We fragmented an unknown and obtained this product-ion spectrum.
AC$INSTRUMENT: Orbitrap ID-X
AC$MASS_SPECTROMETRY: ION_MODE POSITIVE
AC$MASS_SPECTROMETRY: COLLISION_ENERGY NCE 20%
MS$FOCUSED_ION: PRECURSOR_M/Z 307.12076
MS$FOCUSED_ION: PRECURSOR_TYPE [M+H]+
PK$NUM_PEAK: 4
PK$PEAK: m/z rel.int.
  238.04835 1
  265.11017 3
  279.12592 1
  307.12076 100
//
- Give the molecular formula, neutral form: C16H19ClN2O2
- Propose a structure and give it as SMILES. O=C1CC(N2CCCCCC2)C(=O)N1c1ccc(Cl)cc1
